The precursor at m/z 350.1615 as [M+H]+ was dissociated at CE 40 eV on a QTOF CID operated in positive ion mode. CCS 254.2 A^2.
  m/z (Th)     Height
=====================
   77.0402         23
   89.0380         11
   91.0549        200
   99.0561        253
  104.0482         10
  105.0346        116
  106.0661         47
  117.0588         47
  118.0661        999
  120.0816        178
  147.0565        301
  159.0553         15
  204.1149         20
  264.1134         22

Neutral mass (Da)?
349.1539
Composition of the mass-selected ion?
C19H20N5O2+
Fragment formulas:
147.0565 C8H7N2O+; 120.0816 C8H10N+; 118.0661 C8H8N+; 99.0561 C4H7N2O+; 91.0549 C7H7+
Fragment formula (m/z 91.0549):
C7H7+
Lost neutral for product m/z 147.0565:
C11H13N3O
Identify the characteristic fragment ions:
91.0549 = benzyl/tropylium; 77.0402 = phenyl
Which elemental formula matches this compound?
C19H19N5O2
What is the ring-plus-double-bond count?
13
What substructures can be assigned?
aniline nitrogen, urea, benzene ring
Deduced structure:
O=C1NCCN1Cc1ccccc1NCc1nnc(-c2ccccc2)o1
